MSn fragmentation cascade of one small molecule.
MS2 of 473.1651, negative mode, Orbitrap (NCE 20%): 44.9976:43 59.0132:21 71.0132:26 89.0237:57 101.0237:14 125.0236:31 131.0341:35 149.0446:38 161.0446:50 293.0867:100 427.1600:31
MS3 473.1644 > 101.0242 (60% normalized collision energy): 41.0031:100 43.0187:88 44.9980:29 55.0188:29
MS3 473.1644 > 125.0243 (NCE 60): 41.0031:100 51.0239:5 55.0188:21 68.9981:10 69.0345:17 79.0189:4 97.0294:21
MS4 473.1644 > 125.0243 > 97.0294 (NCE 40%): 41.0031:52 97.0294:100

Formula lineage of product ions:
C21H29O12- -(C17H24O9)-> C4H5O3-
C21H29O12- -(C15H24O9)-> C6H5O3- -(CO)-> C5H5O2-
adduct: [M+HCOO]-
formula: C20H28O10
class: Lipids and lipid-like molecules > Fatty Acyls > Fatty acyl glycosides
np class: Shikimates and Phenylpropanoids; Phenylpropanoids (C6-C3); Cinnamic acids and derivatives
name: Rosarin
smiles: O1C(CO)C(O)C(O)C1OCC1OC(OCC=Cc2ccccc2)C(O)C(O)C1O
